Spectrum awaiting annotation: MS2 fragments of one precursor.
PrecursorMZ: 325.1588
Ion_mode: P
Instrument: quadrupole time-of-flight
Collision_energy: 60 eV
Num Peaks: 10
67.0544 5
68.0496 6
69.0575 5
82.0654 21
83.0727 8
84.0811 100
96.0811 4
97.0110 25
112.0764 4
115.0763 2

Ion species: [M+H]+. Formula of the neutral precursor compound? C16H24N2O3S. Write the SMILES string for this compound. COC(=O)C1(C)CCN(C(=O)NCC(C)Cc2cccs2)C1. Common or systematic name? methyl 3-methyl-1-{[2-methyl-3-(thiophen-2-yl)propyl]carbamoyl}pyrrolidine-3-carboxylate.
